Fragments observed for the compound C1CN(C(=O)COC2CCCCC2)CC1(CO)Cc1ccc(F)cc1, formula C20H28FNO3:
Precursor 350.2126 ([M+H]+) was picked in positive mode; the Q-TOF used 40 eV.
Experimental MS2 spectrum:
```text
192.1190, 1.00 C12H15FN+
109.0455, 0.90 C7H6F+
268.1347, 0.69 C14H19FNO3+
210.1297, 0.29 C12H17FNO+
147.0613, 0.13 C10H8F+
175.0922, 0.12 C12H12F+
250.1239, 0.09 C14H17FNO2+
222.1291, 0.08 C13H17FNO+
```
Ion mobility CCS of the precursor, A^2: 185.2
